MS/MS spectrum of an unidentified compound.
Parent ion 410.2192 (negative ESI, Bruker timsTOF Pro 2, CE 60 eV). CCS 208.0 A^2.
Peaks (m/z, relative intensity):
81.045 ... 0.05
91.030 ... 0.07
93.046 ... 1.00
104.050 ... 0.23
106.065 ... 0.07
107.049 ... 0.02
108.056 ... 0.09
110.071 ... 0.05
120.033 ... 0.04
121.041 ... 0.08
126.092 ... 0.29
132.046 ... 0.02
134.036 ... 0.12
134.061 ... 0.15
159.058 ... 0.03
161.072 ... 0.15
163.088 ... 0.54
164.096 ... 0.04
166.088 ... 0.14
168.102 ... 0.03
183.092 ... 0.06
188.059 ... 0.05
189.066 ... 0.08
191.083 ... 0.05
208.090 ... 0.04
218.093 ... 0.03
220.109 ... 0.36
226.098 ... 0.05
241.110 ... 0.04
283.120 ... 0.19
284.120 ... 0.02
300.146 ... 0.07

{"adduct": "[M-H]-", "neutral_mass": "411.2270", "precursor_ion": "C22H28N5O3-", "fragments": "283.120 C15H15N4O2-; 220.109 C11H14N3O2-; 163.088 C9H11N2O-; 161.072 C9H9N2O-; 134.061 C8H8NO-; 126.092 C7H12NO-; 104.050 C7H6N-; 93.046 C5H5N2-", "formula": "C22H29N5O3", "rdbe": "11", "groups": "amide, benzene ring, imidazole", "smiles": "CNC(=O)c1cccc(CNC(=O)C(Cc2c[nH]cn2)NC(=O)C2CCCCC2)c1"}
